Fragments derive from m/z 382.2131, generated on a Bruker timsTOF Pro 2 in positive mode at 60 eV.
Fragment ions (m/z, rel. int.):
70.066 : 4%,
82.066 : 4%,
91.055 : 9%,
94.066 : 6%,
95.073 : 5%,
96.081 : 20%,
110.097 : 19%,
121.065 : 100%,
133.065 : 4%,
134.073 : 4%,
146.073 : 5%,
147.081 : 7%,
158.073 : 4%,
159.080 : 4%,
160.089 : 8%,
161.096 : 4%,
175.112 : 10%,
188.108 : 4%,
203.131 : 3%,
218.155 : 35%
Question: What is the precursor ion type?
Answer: [M+H]+
Question: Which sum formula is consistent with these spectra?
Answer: C22H27N3O3
Question: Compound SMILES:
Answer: COc1ccc(CC2CCN(Cc3nnc(-c4cc(C)oc4C)o3)CC2)cc1
Question: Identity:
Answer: 1-{[5-(2,5-dimethylfuran-3-yl)-1,3,4-oxadiazol-2-yl]methyl}-4-[(4-methoxyphenyl)methyl]piperidine
